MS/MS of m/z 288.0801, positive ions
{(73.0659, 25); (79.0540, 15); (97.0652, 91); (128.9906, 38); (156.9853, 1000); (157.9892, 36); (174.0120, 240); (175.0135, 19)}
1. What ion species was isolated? [M+H]+
2. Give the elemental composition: C13H15ClFNO3
3. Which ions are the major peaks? 174.0120 C7H6ClFNO+; 156.9853 C7H3ClFO+; 128.9906 C6H3ClF+; 97.0652 C6H9O+
4. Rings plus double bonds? 6
5. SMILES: CCC(C)(CC(=O)O)NC(=O)c1ccc(Cl)cc1F
6. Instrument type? Bruker timsTOF Pro 2
7. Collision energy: 40 eV
8. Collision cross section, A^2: 160.0
